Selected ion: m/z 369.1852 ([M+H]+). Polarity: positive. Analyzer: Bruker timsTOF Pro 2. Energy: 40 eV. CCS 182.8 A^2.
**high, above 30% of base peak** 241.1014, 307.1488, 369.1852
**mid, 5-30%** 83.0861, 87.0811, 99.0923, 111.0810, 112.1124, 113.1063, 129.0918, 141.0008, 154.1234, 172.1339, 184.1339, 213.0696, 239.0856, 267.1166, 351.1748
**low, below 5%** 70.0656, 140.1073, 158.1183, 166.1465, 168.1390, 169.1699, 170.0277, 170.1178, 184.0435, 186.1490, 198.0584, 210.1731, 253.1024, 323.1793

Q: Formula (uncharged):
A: C18H28N2O4S
Q: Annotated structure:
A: CC(C)(CCN1CCCN(S(=O)(=O)c2ccccc2)CC1)CC(=O)O
